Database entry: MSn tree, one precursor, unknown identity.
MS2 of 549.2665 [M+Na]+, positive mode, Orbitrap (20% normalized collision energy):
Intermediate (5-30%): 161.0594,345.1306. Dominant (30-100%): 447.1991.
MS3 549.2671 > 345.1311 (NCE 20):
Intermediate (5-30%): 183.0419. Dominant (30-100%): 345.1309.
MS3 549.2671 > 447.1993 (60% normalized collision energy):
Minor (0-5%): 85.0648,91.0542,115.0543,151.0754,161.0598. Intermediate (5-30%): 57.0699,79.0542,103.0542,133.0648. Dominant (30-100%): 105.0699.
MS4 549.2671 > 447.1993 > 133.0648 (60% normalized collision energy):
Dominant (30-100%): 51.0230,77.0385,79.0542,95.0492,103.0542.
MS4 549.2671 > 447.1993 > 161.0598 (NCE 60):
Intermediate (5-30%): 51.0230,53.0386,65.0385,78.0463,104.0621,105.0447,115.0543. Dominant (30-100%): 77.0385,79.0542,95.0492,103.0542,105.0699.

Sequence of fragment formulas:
C27H42NaO10+ -(C10H20O4)-> C17H22NaO6+
C27H42NaO10+ -(C5H10O2)-> C22H32NaO8+ -(C13H23NaO7)-> C9H9O+
C27H42NaO10+ -(C5H10O2)-> C22H32NaO8+ -(C12H23NaO6)-> C10H9O2+
Empirical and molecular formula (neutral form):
C27H42O10
Annotation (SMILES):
CC(=O)OC1CC2C(COC(=O)CC(C)C)=COC(OC(=O)CC(C)C)C2C1(O)COC(=O)CC(C)C
